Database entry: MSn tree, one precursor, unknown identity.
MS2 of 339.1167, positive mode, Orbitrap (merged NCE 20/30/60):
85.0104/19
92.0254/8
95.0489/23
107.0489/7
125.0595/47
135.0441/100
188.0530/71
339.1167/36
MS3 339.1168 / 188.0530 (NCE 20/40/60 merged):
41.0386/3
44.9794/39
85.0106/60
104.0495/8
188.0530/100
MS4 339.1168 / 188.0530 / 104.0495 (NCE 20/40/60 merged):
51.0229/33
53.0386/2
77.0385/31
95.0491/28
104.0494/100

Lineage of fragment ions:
C19H19N2O2S+, minus C8H9NO2 gives C11H10NS+, minus C4H4S gives C7H6N+
1. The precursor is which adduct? [M+H]+
2. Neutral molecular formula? C19H18N2O2S
3. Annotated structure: COc1cccc(C(=O)NCCc2csc(-c3ccccc3)n2)c1
